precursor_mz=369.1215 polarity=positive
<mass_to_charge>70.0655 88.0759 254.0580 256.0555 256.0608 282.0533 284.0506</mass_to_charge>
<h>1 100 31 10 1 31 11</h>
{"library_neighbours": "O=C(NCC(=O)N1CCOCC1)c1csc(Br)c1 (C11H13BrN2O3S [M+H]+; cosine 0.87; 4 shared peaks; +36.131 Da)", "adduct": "[M+H]+", "formula": "C17H21ClN2O5", "fragments": "282.0533 C13H13ClNO4+; 254.0580 C12H13ClNO3+; 88.0759 C4H10NO+", "neutral_losses": "C4H9NO (morpholine) to 282.0533", "rdbe": "8", "smiles": "CC(NC(=O)Cc1cc(Cl)c2c(c1)OCCO2)C(=O)N1CCOCC1", "instrument": "Bruker timsTOF Pro 2", "collision_energy": "20 eV", "ccs": "189.0"}
